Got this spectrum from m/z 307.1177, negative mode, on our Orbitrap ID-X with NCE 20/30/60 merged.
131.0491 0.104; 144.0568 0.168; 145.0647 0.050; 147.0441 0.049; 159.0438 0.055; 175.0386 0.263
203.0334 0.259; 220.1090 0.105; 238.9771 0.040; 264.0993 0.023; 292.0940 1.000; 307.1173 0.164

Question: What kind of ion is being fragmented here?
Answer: [M-H]-
Question: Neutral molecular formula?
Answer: C16H20O6
Question: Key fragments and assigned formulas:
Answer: 292.0940 C15H16O6-; 220.1090 C13H16O3-; 203.0334 C11H7O4-; 175.0386 C10H7O3-; 159.0438 C10H7O2-; 145.0647 C10H9O-; 144.0568 C10H8O-; 131.0491 C9H7O-
Question: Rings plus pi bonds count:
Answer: 7
Question: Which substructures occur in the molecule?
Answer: phenol; methoxy; benzene ring
Question: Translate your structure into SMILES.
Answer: COCCOCCc1c(C)c2cc(OC)c(O)cc2oc1=O
